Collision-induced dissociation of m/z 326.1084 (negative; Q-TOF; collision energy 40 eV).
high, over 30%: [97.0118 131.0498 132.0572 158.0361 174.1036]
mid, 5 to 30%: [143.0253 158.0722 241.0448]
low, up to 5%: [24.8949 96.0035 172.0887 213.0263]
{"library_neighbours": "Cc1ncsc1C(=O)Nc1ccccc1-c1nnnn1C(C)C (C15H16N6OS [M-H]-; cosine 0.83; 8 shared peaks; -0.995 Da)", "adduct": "[M-H]-", "formula": "C16H17N5OS", "fragments": "158.0722 C9H8N3-; 97.0118 C5H5S-", "name": "3-methyl-N-{2-[1-(propan-2-yl)-1H-1,2,3,4-tetrazol-5-yl]phenyl}thiophene-2-carboxamide", "smiles": "Cc1ccsc1C(=O)Nc1ccccc1-c1nnnn1C(C)C"}
